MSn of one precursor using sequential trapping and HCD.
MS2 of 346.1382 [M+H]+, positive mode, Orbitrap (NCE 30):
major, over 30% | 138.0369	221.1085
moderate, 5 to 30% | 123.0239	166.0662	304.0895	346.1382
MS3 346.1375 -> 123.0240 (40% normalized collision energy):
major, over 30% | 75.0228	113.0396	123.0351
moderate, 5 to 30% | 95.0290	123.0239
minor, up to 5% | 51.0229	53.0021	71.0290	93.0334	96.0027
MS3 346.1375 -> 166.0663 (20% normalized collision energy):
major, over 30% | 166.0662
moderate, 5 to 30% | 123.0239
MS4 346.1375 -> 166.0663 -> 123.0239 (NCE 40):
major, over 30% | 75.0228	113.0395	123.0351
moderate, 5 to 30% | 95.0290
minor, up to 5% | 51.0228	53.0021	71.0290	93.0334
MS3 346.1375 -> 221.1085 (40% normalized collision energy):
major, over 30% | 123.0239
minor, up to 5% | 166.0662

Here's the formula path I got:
C18H21FN3OS+ -(C11H17N3S)-> C7H4FO+
C18H21FN3OS+ -(C9H12N2S)-> C9H9FNO+ -(C2H5N)-> C7H4FO+
C18H21FN3OS+ -(C6H7NS)-> C12H14FN2O+
Formula: C18H20FN3OS
Smiles: O=C(c1ccc(F)cc1)N1CCN(Cc2nc(C3CC3)cs2)CC1
